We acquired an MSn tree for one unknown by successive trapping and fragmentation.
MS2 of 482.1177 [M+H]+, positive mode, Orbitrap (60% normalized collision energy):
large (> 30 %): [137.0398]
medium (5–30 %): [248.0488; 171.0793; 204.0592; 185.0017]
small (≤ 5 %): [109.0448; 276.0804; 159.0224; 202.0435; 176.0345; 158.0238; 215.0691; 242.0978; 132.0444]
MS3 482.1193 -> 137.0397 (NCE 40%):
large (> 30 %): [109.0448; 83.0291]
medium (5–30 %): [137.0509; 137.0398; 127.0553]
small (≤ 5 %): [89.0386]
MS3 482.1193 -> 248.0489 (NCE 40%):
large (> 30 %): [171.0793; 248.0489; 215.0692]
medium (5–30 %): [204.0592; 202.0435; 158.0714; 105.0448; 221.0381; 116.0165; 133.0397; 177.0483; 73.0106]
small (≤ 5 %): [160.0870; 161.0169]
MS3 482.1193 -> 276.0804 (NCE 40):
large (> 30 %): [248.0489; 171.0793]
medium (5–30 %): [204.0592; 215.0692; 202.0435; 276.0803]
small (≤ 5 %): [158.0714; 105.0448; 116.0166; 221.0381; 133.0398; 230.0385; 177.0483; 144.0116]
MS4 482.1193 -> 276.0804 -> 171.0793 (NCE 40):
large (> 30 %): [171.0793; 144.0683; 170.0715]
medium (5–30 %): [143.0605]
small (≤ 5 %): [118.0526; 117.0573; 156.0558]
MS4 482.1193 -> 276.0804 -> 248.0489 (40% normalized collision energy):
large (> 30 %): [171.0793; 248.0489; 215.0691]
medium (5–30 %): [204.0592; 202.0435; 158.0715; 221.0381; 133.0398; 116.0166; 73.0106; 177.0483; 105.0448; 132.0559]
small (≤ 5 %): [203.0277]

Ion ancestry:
C24H21FN3O5S+ -(C16H15N3O4S)-> C8H6FO+
C24H21FN3O5S+ -(C13H11FO3)-> C11H10N3O2S+
C24H21FN3O5S+ -(C11H7FO3)-> C13H14N3O2S+ -(C2H4)-> C11H10N3O2S+
{"formula": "C24H20FN3O5S", "smiles": "O=C(OCC)c1sc(N2C(=O)C(=O)C(=C(O)c3ccc(C)c(F)c3)C2c2cccnc2)nc1C"}
